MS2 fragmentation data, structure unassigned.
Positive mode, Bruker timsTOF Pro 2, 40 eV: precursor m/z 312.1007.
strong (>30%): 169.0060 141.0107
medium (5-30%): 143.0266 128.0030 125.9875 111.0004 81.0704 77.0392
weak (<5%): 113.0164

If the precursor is [M+H]+, then M = 312.1007 - 1.0073 = 311.0934 Da.
formula_candidates=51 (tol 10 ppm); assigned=C15H18ClNO4; error=+3.2 ppm; rdbe=7
Major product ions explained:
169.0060 C8H6ClO2+, loss of C7H13NO2
143.0266 C7H8ClO+, loss of C8H11NO3
141.0107 C7H6ClO+, loss of C8H13NO3
128.0030 C6H5ClO+, loss of C9H14NO3
125.9875 C6H3ClO+, loss of C9H16NO3
111.0004 C6H4Cl+, loss of C9H15NO4
81.0704 C6H9+, loss of C9H10ClNO4
77.0392 C6H5+, loss of C9H14ClNO4; phenyl
Assign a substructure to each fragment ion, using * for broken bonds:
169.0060 *C(=O)c1ccc(Cl)c(OC)c1
143.0266 *c1ccc(Cl)c(OC)c1
141.0107 *c1ccc(Cl)c(OC)c1
128.0030 *Oc1cc(*)ccc1Cl
The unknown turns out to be 4-(4-chloro-3-methoxybenzamido)cyclohexane-1-carboxylic acid; its formula is C15H18ClNO4 and its SMILES is COc1cc(C(=O)NC2CCC(C(=O)O)CC2)ccc1Cl.
